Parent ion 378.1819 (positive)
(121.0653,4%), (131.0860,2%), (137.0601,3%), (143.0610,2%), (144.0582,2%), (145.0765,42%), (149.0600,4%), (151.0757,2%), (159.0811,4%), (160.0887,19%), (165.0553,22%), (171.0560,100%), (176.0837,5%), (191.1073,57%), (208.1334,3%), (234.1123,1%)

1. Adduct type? [M+H]+
2. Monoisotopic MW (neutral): 377.1739
3. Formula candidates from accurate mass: C22H23N3O3 (+1.8 ppm), C19H30ClF2NS (-2.5 ppm), C13H29ClFN3O6 (+4.6 ppm); 73 CHNOPSFCl formulas within 10 ppm
4. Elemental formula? C22H23N3O3
5. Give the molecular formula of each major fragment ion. 191.1073 C12H15O2+; 171.0560 C10H7N2O+; 160.0887 C9H10N3+; 159.0811 C11H11O+; 149.0600 C9H9O2+; 145.0765 C9H9N2+; 137.0601 C8H9O2+; 121.0653 C8H9O+
6. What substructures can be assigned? methoxy, urea, benzene ring, pyridine, pyrrolidine
7. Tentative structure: c1ccc(NC(=O)N2CCCC2c2ccc(OC)c(OC)c2)c2ncccc12
8. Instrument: Bruker timsTOF Pro 2
9. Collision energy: 40 eV
10. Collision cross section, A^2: 189.6
